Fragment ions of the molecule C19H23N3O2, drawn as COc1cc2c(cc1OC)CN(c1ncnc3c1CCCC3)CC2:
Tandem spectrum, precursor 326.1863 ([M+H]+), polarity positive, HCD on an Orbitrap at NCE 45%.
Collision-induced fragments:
strong (>30%): 162.102 326.186
medium (5-30%): 239.118 310.155
weak (<5%): 134.071 150.102 157.096 162.068 168.081 177.091 196.075
